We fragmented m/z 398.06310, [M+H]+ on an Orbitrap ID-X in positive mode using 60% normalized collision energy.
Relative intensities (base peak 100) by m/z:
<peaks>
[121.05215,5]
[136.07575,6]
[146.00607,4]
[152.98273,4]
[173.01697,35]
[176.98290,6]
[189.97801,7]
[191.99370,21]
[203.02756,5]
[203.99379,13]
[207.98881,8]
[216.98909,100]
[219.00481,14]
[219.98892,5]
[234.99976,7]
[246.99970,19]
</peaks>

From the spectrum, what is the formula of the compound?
C19H15N3O3S2
Report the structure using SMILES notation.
c1csc(-c2csc3ncn(CC(=O)Nc4ccccc4OC)c(=O)c23)c1
